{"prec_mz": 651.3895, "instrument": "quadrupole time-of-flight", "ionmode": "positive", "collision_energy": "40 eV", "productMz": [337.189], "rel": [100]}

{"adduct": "[2M+Na]+", "formula": "C19H26N2O2", "fragments": "337.189 C19H26N2NaO2+"}
